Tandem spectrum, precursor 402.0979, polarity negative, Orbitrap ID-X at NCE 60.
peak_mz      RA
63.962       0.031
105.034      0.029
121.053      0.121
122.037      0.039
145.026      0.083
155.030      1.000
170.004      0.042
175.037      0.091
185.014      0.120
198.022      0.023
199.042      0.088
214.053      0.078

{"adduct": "[M-H]-", "neutral_mass": "403.1065", "formula": "C18H20F3NO4S", "groups": "alcohol; sulfonamide; benzene ring; trifluoromethyl", "smiles": "CCOc1ccc(S(=O)(=O)NCC(O)c2ccc(C(F)(F)F)cc2)cc1C"}
